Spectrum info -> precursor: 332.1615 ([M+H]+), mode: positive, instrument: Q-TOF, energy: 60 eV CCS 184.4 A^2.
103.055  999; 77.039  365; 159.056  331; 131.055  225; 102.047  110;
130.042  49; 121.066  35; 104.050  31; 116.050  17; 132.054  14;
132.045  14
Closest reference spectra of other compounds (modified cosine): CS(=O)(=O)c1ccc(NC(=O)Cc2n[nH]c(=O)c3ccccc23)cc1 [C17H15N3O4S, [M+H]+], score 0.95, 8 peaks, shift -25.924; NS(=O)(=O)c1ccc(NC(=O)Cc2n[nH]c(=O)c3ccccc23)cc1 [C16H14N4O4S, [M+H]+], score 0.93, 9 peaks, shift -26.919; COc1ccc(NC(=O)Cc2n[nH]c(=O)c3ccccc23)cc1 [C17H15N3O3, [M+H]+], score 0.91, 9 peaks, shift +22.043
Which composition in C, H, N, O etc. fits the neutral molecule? C17H21N3O4
Which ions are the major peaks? 159.056 C9H7N2O+; 77.039 C6H5+
Mass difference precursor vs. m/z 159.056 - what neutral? C8H15NO3
What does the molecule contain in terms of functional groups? ester, amide, methoxy, benzene ring
Structure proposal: COC(=O)C(CC(C)C)NC(=O)Cc1n[nH]c(=O)c2ccccc12
